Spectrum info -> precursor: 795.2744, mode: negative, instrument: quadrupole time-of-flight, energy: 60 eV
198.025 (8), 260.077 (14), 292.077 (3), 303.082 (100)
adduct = [2M-H]-
formula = C20H22N4O3S
name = 5-(benzylsulfamoyl)-N-[1-(1H-imidazol-2-yl)ethyl]-2-methylbenzamide
smiles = c1ccc(CNS(=O)(=O)c2ccc(C)c(C(=O)NC(C)c3ncc[nH]3)c2)cc1
